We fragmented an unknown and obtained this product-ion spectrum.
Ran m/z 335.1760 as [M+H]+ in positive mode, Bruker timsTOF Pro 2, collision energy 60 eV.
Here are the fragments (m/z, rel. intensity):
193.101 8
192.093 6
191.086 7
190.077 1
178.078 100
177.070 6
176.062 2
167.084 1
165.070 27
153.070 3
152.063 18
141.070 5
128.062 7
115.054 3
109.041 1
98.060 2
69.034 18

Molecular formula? C21H22N2O2
functional_groups: amide, benzene ring
SMILES: O=C(NCC(=O)N1CC=C(c2cccc3ccccc23)CC1)C1CC1
